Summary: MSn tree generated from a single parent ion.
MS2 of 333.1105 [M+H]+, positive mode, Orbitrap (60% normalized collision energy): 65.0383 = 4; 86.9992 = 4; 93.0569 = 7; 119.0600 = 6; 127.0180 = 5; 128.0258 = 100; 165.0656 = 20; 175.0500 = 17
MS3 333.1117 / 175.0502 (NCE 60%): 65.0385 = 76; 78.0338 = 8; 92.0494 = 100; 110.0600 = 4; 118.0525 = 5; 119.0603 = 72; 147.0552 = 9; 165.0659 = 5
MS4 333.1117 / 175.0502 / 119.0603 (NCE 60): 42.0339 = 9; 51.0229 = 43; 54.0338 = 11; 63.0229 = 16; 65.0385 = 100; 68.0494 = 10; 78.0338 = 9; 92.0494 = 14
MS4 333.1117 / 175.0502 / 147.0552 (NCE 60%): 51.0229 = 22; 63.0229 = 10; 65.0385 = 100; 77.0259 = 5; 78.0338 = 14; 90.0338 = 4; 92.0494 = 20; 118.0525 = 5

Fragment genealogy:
C16H18ClN4O2+, minus C7H11ClN2 gives C9H7N2O2+, minus C2O2 gives C7H7N2+
C16H18ClN4O2+, minus C7H11ClN2 gives C9H7N2O2+, minus CO gives C8H7N2O+
1. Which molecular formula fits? C16H17ClN4O2
2. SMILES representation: c1cc(C(=O)N(C)Cc2cc(Cl)cn2C)cc2c1[nH]c(=O)n2C
